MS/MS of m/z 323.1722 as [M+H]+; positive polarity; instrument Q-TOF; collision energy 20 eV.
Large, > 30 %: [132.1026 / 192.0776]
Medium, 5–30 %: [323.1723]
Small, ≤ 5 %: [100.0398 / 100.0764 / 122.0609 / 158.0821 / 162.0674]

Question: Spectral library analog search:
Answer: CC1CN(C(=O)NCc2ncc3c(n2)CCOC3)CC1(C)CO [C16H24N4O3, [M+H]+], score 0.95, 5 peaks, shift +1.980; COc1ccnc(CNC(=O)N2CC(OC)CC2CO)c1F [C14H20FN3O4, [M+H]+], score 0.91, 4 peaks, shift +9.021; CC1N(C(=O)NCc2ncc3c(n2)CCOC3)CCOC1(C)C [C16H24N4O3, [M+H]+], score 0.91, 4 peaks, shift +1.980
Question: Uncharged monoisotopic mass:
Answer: 322.1641
Question: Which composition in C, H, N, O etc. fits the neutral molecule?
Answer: C15H22N4O4
Question: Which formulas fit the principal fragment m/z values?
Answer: 192.0776 C9H10N3O2+, 132.1026 C6H14NO2+, 100.0764 C5H10NO+
Question: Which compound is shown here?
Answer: (3R,4S)-3,4-dimethoxy-N-({5H,7H,8H-pyrano[4,3-d]pyrimidin-2-yl}methyl)pyrrolidine-1-carboxamide
Question: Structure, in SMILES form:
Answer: O=C(NCc1ncc2c(n1)CCOC2)N1CC(OC)C(OC)C1
